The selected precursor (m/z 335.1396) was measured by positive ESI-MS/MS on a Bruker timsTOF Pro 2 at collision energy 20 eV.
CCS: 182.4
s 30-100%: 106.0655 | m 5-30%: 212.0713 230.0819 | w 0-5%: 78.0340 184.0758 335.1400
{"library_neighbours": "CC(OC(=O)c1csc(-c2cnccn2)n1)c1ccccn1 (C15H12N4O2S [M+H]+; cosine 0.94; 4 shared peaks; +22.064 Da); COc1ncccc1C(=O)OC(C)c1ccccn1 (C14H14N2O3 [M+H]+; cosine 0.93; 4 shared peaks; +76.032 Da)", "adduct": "[M+H]+", "formula": "C20H18N2O3", "fragments": "230.0819 C13H12NO3+, 212.0713 C13H10NO2+, 106.0655 C7H8N+", "groups": "ester; benzene ring; pyridine", "smiles": "c1(C(C)OC(=O)c2nc(-c3ccccc3)oc2C2CC2)ccccn1"}
